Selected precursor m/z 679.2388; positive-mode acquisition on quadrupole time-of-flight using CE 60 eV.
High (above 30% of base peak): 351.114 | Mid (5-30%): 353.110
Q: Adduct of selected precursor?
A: [2M+Na]+
Q: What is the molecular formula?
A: C18H20N2O2S
Q: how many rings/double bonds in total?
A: 10
